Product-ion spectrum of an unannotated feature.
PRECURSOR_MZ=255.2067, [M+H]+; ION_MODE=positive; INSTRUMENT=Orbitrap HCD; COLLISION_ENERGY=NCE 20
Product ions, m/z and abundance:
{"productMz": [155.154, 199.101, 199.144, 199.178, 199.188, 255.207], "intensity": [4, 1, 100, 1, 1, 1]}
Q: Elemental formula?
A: C14H26N2O2
Q: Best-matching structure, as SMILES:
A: CC(C)(C)OC(=O)N1CCC2(CCCNC2)CC1
